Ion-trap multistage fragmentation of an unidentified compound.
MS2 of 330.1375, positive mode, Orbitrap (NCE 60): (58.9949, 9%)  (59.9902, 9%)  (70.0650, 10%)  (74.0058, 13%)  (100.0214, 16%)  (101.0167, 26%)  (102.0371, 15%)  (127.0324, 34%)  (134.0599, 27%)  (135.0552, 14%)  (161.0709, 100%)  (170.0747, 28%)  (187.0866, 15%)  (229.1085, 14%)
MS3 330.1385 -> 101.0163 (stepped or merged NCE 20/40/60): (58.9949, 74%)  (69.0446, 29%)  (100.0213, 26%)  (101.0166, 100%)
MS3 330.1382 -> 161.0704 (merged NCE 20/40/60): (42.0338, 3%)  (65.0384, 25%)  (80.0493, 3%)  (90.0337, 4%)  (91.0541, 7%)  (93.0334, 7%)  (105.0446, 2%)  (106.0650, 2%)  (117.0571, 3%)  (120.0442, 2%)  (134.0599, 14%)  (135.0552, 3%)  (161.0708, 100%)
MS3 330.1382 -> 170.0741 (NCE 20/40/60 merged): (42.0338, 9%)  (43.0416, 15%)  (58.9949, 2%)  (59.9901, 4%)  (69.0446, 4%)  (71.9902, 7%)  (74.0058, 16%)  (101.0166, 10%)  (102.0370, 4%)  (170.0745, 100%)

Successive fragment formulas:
C16H20N5OS+ -(C7H11N3S)-> C9H9N2O+
C16H20N5OS+ -(C9H8N2O)-> C7H12N3S+
ADDUCT: [M+H]+
FORMULA: C16H19N5OS
SMILES: CC(C)c1nsc(N2CCN(c3nc4ccccc4o3)CC2)n1
